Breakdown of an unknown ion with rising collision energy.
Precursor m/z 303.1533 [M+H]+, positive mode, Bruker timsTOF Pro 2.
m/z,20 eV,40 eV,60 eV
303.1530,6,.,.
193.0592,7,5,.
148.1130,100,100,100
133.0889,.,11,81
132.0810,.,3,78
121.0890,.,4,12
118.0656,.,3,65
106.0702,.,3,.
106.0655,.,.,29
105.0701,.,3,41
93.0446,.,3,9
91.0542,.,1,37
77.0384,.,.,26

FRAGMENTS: 148.1130 C10H14N+; 133.0889 C9H11N+; 132.0810 C9H10N+; 121.0890 C8H11N+; 118.0656 C8H8N+; 106.0655 C7H8N+; 105.0701 C8H9+; 91.0542 C7H7+
FORMULA: C17H22N2OS
SMILES: c1cc(NC(C)C(=O)NCCc2cccs2)cc(C)c1C
